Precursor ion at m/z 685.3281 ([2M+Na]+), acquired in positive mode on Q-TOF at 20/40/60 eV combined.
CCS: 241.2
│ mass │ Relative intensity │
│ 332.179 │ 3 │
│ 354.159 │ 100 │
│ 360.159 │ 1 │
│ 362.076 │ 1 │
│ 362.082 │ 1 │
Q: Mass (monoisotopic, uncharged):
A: 331.1696
Q: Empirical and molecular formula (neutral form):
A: C18H22FN3O2
Q: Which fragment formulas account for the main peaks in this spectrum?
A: 354.159 C18H22FN3NaO2+
